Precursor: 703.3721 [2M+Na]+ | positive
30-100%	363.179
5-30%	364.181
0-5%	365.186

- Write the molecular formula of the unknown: C19H24N4O2
- MS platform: Bruker timsTOF Pro 2
- CE: 20/40/60 eV combined
- Collision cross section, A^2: 268.7
